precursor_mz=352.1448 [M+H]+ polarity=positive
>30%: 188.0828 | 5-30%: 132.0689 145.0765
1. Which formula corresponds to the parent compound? C15H21N5O3S
2. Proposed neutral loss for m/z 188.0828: C5H12N2O2S
3. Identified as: N-(2-{imidazo[1,2-a]pyridin-2-yl}ethyl)-4-methanesulfonylpiperazine-1-carboxamide
4. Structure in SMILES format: CS(=O)(=O)N1CCN(C(=O)NCCc2cn3ccccc3n2)CC1
5. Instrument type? Bruker timsTOF Pro 2
6. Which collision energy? 40 eV
7. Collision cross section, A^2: 171.8
